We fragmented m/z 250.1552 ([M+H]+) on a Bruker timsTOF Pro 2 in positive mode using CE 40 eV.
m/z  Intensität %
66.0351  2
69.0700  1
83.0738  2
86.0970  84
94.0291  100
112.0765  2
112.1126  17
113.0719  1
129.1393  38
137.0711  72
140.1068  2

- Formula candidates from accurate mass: C13H19N3O2 (+0.8 ppm), C8H20ClN7 (+4.2 ppm), C12H24ClNO2 (-6.6 ppm); 5 CHNOPSFCl formulas within 10 ppm
- So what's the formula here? C13H19N3O2
- For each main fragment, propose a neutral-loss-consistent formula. 137.0711 C7H9N2O+; 94.0291 C5H4NO+; 86.0970 C5H12N+
- What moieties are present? amide; lactam; piperazine
- Name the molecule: 3-methyl-3-propyl-4-(1H-pyrrole-2-carbonyl)piperazin-2-one
- Annotation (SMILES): CCCC1(C)C(=O)NCCN1C(=O)c1ccc[nH]1
